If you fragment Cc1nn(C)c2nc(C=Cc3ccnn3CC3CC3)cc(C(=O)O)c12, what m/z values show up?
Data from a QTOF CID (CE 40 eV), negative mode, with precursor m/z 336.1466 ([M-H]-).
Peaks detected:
195.0675[24]
222.0778[27] C12H8N5-
237.1034[24]
238.1097[27] C13H12N5-
249.1221[55]
277.1327[1000]
292.1566[174] C17H18N5-
CCS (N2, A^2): 192.7
